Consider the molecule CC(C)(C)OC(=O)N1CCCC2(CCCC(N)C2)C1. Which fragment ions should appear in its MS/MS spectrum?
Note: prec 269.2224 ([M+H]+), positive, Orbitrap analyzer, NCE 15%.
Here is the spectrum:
# mass;intensity;ion
169.1699;0.089;C10H21N2+
196.1331;0.092;C11H18NO2+
213.1597;1.000;C11H21N2O2+
269.2225;0.144;C15H29N2O2+
